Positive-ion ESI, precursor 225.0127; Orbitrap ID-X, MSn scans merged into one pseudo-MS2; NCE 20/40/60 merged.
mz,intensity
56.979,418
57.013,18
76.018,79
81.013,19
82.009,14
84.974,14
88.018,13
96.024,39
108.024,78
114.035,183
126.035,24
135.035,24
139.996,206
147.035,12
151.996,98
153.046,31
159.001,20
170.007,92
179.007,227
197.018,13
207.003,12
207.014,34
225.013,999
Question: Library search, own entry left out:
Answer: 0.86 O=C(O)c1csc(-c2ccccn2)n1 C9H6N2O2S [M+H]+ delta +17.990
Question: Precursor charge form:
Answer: [M+H]+
Question: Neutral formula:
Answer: C9H5FN2O2S
Question: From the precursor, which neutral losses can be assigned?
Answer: CH2O2 (formic acid (or H2O + CO)) to 179.007
Question: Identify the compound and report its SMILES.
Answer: O=C(O)c1csc(-c2ncccc2F)n1
